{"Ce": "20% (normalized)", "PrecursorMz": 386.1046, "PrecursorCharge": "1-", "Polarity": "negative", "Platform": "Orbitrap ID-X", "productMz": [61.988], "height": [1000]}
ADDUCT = [M+Cl]-
FORMULA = C17H22ClN3O3
PRECURSOR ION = C17H22Cl2N3O3-
RDBE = 8
SMILES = NC(=O)C1CN(C(=O)NCC2(c3ccc(Cl)cc3)CCC2)CCO1
